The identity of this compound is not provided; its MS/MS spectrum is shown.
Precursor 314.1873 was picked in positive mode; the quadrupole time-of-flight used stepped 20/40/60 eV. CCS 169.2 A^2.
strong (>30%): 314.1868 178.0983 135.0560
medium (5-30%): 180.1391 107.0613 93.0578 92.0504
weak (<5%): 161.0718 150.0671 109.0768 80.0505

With [M+H-H2O]+ as the ion type, we get M = 314.1873 + 17.0033 = 331.1906.
There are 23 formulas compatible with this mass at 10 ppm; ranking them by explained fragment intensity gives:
C18H25N3O3 +3.0 ppm, 100%
C13H26ClN7O +5.6 ppm, 100%
C12H26N7O2P +6.1 ppm, 100%
Result: C18H25N3O3 (+3.0 ppm, RDBE 8). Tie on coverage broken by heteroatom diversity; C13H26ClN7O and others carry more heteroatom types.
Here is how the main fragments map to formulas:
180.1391 C11H18NO+, loss of C7H6N2O
135.0560 C7H7N2O+, loss of C11H17NO
109.0768 C6H9N2+, loss of C12H15NO2
107.0613 C6H7N2+, loss of C12H17NO2
93.0578 C6H7N+, loss of C12H17N2O2
92.0504 C6H6N+, loss of C12H18N2O2
80.0505 C5H6N+, loss of C13H18N2O2
Likely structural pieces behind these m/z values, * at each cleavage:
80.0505 *c1cncc(*)c1
So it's CC(=O)N(C1CCC1)C1CCCN(C(=O)c2cncc(O)c2)CC1, which fits C18H25N3O3.
